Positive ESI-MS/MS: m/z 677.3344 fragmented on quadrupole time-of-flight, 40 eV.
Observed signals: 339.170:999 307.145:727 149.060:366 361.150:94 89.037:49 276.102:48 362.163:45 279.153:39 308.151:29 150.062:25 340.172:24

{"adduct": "[2M+H]+", "formula": "C20H22N2O3", "fragments": "339.170 C20H23N2O3+, 307.145 C19H19N2O2+, 276.102 C18H14NO2+, 149.060 C9H9O2+, 89.037 C7H5+", "smiles": "COCc1cccc(C(=O)N(C)C2CCN(c3ccccc3)C2=O)c1"}
